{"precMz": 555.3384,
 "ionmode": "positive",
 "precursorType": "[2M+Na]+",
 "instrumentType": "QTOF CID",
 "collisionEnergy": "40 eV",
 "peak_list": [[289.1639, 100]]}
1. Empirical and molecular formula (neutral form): C13H22N4O2
2. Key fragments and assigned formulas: 289.1639 C13H22N4NaO2+
3. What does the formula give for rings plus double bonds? 5
